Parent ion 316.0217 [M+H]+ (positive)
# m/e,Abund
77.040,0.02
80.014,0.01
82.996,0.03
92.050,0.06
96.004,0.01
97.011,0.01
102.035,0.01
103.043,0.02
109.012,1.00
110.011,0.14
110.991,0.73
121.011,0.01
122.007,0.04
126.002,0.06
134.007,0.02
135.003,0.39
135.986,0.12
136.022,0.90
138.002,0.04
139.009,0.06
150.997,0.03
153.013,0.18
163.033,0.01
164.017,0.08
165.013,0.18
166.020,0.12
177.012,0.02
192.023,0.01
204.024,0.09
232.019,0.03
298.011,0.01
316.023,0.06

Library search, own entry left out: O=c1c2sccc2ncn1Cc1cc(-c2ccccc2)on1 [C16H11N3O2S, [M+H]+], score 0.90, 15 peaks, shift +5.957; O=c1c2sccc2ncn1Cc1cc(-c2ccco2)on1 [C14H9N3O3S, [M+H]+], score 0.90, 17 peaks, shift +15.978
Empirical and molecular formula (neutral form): C14H9N3O2S2
Ion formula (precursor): C14H10N3O2S2+
Determine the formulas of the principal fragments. 153.013 C6H5N2OS+, 136.022 C7H6NS+, 135.003 C6H3N2S+
Candidate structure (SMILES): c1(-c2cccs2)cc(Cn2cnc3ccsc3c2=O)no1
Which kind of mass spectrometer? Bruker timsTOF Pro 2
Energy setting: 40 eV
Collision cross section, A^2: 173.5
